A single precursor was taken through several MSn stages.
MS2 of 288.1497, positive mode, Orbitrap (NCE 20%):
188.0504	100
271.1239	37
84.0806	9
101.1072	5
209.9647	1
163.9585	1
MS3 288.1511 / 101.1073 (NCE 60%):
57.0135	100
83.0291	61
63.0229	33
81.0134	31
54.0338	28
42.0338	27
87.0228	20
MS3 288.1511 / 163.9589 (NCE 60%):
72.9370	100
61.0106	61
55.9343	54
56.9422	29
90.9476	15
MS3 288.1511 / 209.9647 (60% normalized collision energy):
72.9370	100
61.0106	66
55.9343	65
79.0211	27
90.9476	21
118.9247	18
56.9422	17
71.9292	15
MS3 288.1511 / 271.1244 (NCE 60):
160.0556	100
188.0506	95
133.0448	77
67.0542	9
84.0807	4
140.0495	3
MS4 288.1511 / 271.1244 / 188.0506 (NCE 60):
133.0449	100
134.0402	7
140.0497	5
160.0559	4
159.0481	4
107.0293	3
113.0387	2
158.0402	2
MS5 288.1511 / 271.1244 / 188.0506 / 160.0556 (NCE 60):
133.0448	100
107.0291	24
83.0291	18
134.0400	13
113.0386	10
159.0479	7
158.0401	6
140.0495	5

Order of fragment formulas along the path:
C16H19FN3O+, minus C11H6FNO gives C5H13N2+
C16H19FN3O+, minus H3N gives C16H16FN2O+, minus C5H9N gives C11H7FNO+, minus CO gives C10H7FN+
1. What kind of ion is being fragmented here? [M+H]+
2. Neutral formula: C16H18FN3O
3. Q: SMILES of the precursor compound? NC(CNC(=O)c1c[nH]cc1-c1ccc(F)cc1)C1CC1
